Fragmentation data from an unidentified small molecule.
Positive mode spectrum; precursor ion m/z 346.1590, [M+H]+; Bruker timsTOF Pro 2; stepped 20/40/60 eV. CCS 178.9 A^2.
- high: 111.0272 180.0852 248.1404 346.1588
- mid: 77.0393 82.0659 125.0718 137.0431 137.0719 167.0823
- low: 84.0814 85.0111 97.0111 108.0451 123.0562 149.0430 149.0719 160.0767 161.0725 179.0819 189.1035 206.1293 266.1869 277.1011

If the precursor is [M+H]+, then M = 346.1590 - 1.0073 = 345.1517 Da.
57 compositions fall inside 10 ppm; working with C18H23N3O2S (+1.8 ppm; RDBE 9).
Reading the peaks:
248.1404 C13H18N3O2+, loss of C5H6S
180.0852 C10H14NS+, loss of C8H10N2O2
167.0823 C8H11N2O2+, loss of C10H13NS
137.0719 C7H9N2O+, loss of C11H15NOS
111.0272 C6H7S+, loss of C12H17N3O2
82.0659 C5H8N+, loss of C13H16N2O2S
77.0393 C6H5+, loss of C12H19N3O2S
Which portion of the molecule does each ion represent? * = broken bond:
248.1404 *CN1CCC(Oc2ccnc(CNC(C)=O)c2)C1
180.0852 *C1CCN(CCc2cccs2)C1
167.0823 *Oc1ccnc(CNC(C)=O)c1
137.0719 *C(=O)NCc1cc(*)ccn1
Correct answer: CC(=O)NCc1cc(OC2CCN(CCc3cccs3)C2)ccn1 with formula C18H23N3O2S
